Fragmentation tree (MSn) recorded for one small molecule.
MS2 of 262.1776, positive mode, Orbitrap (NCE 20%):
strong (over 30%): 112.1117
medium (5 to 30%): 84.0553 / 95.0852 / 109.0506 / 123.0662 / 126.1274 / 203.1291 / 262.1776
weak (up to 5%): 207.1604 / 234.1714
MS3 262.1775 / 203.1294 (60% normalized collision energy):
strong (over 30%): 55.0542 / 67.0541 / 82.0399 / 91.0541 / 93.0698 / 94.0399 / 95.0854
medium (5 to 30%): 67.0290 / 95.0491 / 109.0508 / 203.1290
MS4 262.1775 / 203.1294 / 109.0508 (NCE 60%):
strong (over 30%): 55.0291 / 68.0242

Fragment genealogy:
C12H20N7+, minus CH5N3 gives C11H15N4+
What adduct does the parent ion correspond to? [M+H]+
So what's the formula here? C12H19N7
Q: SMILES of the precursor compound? CNC1(CNc2nccn3nnnc23)CCCCC1
